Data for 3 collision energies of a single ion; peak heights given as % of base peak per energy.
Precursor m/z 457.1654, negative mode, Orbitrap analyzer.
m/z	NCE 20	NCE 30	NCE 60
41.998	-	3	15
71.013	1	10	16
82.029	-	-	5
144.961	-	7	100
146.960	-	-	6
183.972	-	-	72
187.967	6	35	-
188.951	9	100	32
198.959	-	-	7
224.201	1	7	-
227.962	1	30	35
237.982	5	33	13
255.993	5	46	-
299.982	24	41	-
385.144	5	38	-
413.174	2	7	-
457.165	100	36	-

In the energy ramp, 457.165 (C22H31Cl2N2O4-) starts as the base peak and 144.961 (C6H3Cl2-) ends as it.
Question: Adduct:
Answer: [M-H]-
Question: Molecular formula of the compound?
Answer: C22H32Cl2N2O4
Question: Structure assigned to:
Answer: Lorglumide
Question: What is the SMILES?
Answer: CCCCCN(CCCCC)C(=O)C(CCC(=O)O)NC(=O)c1ccc(Cl)c(Cl)c1
